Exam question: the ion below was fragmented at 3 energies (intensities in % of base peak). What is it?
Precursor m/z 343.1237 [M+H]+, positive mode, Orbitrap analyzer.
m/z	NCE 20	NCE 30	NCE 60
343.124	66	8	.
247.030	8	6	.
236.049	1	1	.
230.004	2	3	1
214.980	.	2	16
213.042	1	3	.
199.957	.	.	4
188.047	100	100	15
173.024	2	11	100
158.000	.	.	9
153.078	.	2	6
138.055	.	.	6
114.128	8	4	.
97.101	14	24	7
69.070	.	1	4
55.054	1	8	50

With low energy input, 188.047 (C8H11ClNO2+) is the prominent product ion; with high energy input, 173.024 (C7H8ClNO2+) is.
fragments	214.980 C8H6ClNO2S+, 188.047 C8H11ClNO2+, 173.024 C7H8ClNO2+, 97.101 C7H13+, 55.054 C4H7+
formula	C16H23ClN2O2S
smiles	c1(NC(=S)NC2CCCCCC2)cc(OC)c(Cl)cc1OC
